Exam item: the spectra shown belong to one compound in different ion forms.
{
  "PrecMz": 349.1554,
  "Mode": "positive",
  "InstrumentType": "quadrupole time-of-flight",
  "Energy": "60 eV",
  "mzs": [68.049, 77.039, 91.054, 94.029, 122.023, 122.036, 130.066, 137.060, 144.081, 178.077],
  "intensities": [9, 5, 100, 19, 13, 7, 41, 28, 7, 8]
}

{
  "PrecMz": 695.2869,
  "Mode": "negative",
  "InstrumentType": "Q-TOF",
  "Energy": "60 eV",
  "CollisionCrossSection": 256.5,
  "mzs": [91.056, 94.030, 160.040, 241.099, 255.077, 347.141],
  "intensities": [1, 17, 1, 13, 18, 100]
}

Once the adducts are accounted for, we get 348.1481 from 349.1554 as [M+H]+, 348.1471 from 695.2869 as [2M-H]-.
{"formula": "C21H20N2O3", "fragments": "from the [M+H]+ precursor, 130.066 C9H8N+, 122.023 C6H4NO2+, 94.029 C5H4NO+, 91.054 C7H7+, 68.049 C4H6N+", "smiles": "O=C(NCc1cccc(COCc2ccccc2)c1)c1cc[nH]c(=O)c1"}
